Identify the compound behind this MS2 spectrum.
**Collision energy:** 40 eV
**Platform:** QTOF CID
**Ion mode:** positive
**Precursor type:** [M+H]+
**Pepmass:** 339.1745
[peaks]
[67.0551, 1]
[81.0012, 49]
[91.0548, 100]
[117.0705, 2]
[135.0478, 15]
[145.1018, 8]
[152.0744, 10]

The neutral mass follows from [M+H]+ as 339.1745 - 1.0073 = 338.1672 Da.
Mass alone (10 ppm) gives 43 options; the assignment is C17H26N2O3S, error +2.4 ppm, RDBE 6.
Top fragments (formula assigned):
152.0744 C5H14NO2S+, loss of C12H13NO
145.1018 C11H13+, loss of C6H14N2O3S
135.0478 C5H11O2S+, loss of C12H16N2O
91.0548 C7H7+, loss of C10H20N2O3S; benzyl/tropylium
81.0012 CH5O2S+, loss of C16H22N2O
Substructures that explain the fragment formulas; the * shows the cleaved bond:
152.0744 *NC(C)CCS(C)(=O)=O
145.1018 *C(c1ccccc1)C1CCC1
135.0478 *C(C)CCS(C)(=O)=O
91.0548 *C(*)c1ccccc1
What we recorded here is 1-[cyclobutyl(phenyl)methyl]-3-(4-methanesulfonylbutan-2-yl)urea, with formula C17H26N2O3S and SMILES CC(CCS(C)(=O)=O)NC(=O)NC(c1ccccc1)C1CCC1.
